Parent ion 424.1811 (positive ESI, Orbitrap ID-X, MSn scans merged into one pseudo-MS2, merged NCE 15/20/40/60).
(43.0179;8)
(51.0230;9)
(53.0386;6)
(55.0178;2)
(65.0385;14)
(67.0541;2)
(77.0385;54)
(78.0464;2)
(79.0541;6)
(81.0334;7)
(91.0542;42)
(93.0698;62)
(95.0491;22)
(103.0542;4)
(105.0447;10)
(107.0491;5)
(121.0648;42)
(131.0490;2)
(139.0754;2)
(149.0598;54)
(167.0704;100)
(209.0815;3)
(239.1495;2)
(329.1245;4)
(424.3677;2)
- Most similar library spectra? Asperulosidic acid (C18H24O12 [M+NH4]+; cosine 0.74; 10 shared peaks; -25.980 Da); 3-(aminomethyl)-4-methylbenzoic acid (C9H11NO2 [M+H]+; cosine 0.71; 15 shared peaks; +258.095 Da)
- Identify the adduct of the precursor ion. [M+NH4]+
- Formulas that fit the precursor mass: C17H26O11 (-0.6 ppm), C20H16F2N8 (+1.7 ppm), C19H20F6N2O (-1.7 ppm), C16H24F2N4O4S (-3.3 ppm); 78 CHNOPSFCl formulas within 5 ppm
- Give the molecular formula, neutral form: C17H26O11
- Assigned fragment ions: 167.0704 C9H11O3+; 149.0598 C9H9O2+; 93.0698 C7H9+
- Loss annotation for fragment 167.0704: C8H19NO8
- Rings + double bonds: 5
- Which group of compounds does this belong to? Terpene glycosides
- NP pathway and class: Terpenoids; Monoterpenoids; Iridoids monoterpenoids
- Which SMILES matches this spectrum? CC(=O)OC1(C)CC(O)C2(O)C=COC(OC3OC(CO)C(O)C(O)C3O)C12
- What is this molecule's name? 8-O-Acetylharpagide
- Family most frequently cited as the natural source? Lamiaceae
